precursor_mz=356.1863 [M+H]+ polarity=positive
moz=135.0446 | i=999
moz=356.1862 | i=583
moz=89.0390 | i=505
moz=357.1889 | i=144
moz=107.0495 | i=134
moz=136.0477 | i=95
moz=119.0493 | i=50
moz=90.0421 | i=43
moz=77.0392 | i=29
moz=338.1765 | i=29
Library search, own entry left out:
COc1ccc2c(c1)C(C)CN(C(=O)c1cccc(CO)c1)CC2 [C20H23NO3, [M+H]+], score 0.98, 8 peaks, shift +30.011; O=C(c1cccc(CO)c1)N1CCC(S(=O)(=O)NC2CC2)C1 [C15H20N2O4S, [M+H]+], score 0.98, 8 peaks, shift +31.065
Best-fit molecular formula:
C21H25NO4
Class-specific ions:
107.0495 = hydroxybenzyl, 77.0392 = phenyl
What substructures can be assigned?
amide; alcohol; benzene ring
Best-matching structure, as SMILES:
CCOc1cc2c(cc1OCC)CN(C(=O)c1cccc(CO)c1)CC2
Name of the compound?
[3-(6,7-diethoxy-1,2,3,4-tetrahydroisoquinoline-2-carbonyl)phenyl]methanol
MS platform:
Bruker timsTOF Pro 2
Collision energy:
20/40/60 eV combined
Collision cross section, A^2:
194.9
